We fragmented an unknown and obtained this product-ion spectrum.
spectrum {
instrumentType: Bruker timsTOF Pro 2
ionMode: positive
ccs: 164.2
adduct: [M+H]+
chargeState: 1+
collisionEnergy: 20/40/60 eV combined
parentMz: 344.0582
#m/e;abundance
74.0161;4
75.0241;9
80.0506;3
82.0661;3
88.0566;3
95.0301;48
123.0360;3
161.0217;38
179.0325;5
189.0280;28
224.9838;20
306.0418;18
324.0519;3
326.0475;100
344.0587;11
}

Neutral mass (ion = [M+H]+): 344.0582 - 1.0073 = 343.0509 Da.
Taking C12H13F4NO4S from the 102 candidates at 10 ppm (+2.3 ppm error, RDBE 5).
Main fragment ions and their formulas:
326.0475 C12H12F4NO3S+, loss of water (H2O)
88.0566 C4H7FN+, loss of C8H7F3O4S
Substructures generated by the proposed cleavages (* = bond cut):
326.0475 *CC1CC(F)CN1S(=O)(=O)c1cccc(OC(F)(F)F)c1
88.0566 *C1CC(F)CN1*
The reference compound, O=S(=O)(c1cccc(OC(F)(F)F)c1)N1CC(F)CC1CO, has the formula C12H13F4NO4S.
